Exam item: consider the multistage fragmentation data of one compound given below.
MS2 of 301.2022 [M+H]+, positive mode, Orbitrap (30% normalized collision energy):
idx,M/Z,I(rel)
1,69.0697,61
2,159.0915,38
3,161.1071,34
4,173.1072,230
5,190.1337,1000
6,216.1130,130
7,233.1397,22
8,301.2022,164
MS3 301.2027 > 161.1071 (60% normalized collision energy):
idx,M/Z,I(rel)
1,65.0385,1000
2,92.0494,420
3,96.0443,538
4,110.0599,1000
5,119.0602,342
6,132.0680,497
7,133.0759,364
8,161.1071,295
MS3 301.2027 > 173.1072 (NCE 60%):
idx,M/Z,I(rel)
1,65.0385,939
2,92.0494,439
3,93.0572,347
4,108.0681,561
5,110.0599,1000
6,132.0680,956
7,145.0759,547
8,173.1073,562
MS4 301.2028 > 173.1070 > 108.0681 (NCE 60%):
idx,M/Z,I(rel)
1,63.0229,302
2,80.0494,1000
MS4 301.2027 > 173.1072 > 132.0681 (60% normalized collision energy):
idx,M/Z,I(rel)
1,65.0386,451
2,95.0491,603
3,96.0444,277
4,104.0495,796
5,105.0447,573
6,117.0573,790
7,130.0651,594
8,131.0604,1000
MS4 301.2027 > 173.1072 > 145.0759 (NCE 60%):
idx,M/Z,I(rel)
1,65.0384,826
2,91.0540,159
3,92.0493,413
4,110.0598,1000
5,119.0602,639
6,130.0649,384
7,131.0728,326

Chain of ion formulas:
C17H25N4O+ -(C7H12N2O)-> C10H13N2+
C17H25N4O+ -(C6H12N2O)-> C11H13N2+ -(C5H5)-> C6H8N2+
C17H25N4O+ -(C6H12N2O)-> C11H13N2+ -(C3H5)-> C8H8N2+
C17H25N4O+ -(C6H12N2O)-> C11H13N2+ -(C2H4)-> C9H9N2+
Q: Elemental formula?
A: C17H24N4O
Q: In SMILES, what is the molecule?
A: CC(NC(=O)N1Cc2cccnc2N2CCCC2C1)C1CC1
